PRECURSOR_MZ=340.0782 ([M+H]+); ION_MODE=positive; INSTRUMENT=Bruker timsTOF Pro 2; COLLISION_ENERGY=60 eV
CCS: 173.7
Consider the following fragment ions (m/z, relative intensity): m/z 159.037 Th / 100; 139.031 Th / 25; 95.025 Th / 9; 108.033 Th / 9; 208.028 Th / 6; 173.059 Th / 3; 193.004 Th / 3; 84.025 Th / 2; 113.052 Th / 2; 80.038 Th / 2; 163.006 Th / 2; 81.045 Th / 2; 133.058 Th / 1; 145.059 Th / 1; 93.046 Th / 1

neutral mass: 339.0698
fragments: 208.028 C9H7ClN3O+; 95.025 C4H3N2O+
formula: C14H12ClF2N5O
rdbe: 10
groups: amide, benzene ring, imidazole, pyrazole, aryl chloride
smiles: Cn1c(NC(=O)c2ccn(CC(F)F)n2)nc2cccc(Cl)c21
name: N-(7-chloro-1-methyl-1H-1,3-benzodiazol-2-yl)-1-(2,2-difluoroethyl)-1H-pyrazole-3-carboxamide
